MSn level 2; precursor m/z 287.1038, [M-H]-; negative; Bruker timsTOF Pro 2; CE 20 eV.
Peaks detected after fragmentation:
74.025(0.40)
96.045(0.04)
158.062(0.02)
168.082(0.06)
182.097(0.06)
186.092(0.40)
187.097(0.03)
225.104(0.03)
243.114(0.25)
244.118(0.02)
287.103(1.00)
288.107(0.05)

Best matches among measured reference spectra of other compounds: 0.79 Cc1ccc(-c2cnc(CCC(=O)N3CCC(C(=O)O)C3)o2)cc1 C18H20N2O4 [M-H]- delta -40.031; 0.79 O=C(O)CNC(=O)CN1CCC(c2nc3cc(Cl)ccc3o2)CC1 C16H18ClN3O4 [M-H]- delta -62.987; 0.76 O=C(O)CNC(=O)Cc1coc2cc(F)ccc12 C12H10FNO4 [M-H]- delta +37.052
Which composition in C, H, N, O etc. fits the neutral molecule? C15H16N2O4
Major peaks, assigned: 243.114 C14H15N2O2-, 186.092 C12H12NO-, 168.082 C12H10N-, 96.045 C5H6NO-, 74.025 C2H4NO2-
Inferred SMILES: Cc1nc(CCC(=O)NCC(=O)O)oc1-c1ccccc1
